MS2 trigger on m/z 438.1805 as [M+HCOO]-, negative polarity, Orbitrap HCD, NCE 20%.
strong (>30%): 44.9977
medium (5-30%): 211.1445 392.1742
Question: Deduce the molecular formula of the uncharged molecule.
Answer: C20H28ClN3O3
Question: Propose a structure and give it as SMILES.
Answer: C1CN(C(=O)NCCc2ccc(Cl)cc2)CCC2(CCOCC2)N1C(C)=O
